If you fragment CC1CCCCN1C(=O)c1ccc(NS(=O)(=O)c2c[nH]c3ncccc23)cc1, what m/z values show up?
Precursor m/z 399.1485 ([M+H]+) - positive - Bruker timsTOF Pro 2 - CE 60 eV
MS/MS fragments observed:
<peaks>
84.0808   3 = C5H10N+
90.0341   6 = C6H4N+
91.0420   11 = C6H5N+
92.0501   22 = C6H6N+
98.0968   5 = C6H12N+
117.0451   15 = C7H5N2+
118.0290   5 = C7H4NO+
118.0524   8 = C7H6N2+
119.0369   45
120.0449   100 = C7H6NO+
133.0402   43 = C7H5N2O+
181.0079   14 = C7H5N2O2S+
181.9912   6 = C7H4NO3S+
207.0803   3
218.1421   7 = C13H18N2O+
</peaks>
CCS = 200.6
